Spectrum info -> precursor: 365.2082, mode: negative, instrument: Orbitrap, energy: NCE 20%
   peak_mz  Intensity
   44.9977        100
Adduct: [M+HCOO]-
Neutral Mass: 320.2100
Candidate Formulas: C18H28N2O3 (0.0 ppm), C11H28N8OS (-2.1 ppm), C12H29N6O2P (+3.2 ppm), C15H29FN2O4 (-3.6 ppm); 7 CHNOPSFCl formulas within 5 ppm
Formula: C18H28N2O3
Smiles: Cc1cc2c(o1)CC(C)(C)CC2NC(=O)NC1CCC(O)CC1
